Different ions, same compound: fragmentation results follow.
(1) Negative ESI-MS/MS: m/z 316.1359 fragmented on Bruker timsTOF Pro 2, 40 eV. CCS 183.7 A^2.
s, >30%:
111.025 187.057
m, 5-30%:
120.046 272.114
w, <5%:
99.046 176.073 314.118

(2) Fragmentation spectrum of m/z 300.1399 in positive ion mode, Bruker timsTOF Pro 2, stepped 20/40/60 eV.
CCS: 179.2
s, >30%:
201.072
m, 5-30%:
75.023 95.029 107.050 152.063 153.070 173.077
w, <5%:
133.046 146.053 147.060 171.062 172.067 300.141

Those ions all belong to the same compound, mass 317.1432 from 316.1359 as [M-H]-; 317.1432 from 300.1399 as [M+H-H2O]+.
Q: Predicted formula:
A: C18H20FNO3
Q: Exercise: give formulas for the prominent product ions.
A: from the [M+H-H2O]+ precursor, 201.072 C13H10FO+, 173.077 C12H10F+, 153.070 C12H9+, 107.050 C7H7O+, 95.029 C6H4F+
Q: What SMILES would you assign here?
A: N(Cc1ccc(Oc2ccc(F)cc2)cc1)C(=O)CCC(C)O
Q: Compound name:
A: N-{[4-(4-fluorophenoxy)phenyl]methyl}-4-hydroxypentanamide
